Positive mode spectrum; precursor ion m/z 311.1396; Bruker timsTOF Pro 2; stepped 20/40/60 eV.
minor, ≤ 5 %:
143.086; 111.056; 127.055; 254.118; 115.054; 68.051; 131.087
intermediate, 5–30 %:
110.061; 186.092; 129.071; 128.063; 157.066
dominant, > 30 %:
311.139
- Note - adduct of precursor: [M+NH4]+
- Monoisotopic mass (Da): 293.1043
- Identify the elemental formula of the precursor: C13H20ClN6O+
- Product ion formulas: 254.118 C11H17ClN5+, 110.061 C6H8NO+
- What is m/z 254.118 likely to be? C11H17ClN5+
- What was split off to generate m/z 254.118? C2H3NO
- Candidate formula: C13H16ClN5O
- Calculate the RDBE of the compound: 8
- Functional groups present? amide; piperidine; aryl chloride
- Translate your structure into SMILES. O=C(c1cc(Cl)c[nH]1)N1CCCCC1c1n[nH]c(C)n1
- So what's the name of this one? 1-(4-chloro-1H-pyrrole-2-carbonyl)-2-(5-methyl-1H-1,2,4-triazol-3-yl)piperidine
